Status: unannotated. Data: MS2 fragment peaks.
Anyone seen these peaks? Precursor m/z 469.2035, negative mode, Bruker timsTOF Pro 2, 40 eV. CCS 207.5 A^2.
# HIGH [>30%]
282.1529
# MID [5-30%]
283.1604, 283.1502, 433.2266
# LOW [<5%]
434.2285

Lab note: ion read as [M+Cl]-, so M = 469.2035 - 34.9694 = 434.2341 Da.
10 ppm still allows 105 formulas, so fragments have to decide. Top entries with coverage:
C22H34N4O3S -2.4 ppm, 97%
C22H31FN4O4 +2.7 ppm, 100%
C19H36Cl2N6O +3.1 ppm, 100%
While C22H34N4O3S and C22H31FN4O4 explain an equal share of the peaks, the assignment goes to C22H34N4O3S (-2.4 ppm, RDBE 8).
The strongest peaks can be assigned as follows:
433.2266 C22H33N4O3S-, loss of hydrogen chloride (ClH)
282.1529 C15H24NO2S-, loss of C7H10ClN3O
The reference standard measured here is N-{[5-(oxolan-3-yl)-4H-1,2,4-triazol-3-yl]methyl}-2,4,6-tris(propan-2-yl)benzene-1-sulfonamide, C22H34N4O3S, C(C)(C)c1cc(C(C)C)cc(C(C)C)c1S(=O)(=O)NCc1nnc(C2CCOC2)[nH]1.
